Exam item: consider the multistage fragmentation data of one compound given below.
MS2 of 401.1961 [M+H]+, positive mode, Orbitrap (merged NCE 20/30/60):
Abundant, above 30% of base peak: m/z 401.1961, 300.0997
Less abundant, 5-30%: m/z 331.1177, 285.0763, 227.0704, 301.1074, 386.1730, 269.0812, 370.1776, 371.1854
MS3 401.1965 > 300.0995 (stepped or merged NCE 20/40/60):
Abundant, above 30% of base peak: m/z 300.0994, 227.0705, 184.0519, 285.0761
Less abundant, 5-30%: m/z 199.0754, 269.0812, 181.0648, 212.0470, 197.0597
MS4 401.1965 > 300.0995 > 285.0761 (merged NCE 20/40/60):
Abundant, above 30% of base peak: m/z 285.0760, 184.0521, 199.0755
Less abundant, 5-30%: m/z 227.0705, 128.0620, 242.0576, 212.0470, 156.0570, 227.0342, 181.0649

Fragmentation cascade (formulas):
C23H29O6+ -(C6H13O)-> C17H16O5+ -(CH3)-> C16H13O5+
1. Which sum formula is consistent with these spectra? C23H28O6
2. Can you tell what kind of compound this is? Phenylpropanoids and polyketides > Tannins > Hydrolyzable tannins
3. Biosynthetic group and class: Shikimates and Phenylpropanoids; Lignans; Dibenzocyclooctadienes lignans
4. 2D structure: c1(OC)c2c(cc3c1-c1c(cc(OC)c(OC)c1OC)CC(C)C(C)C3)OCO2
5. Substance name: Schisandrin B
6. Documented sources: Schisandra chinensis, Schisandra sphenanthera, Schisandra rubriflora and others
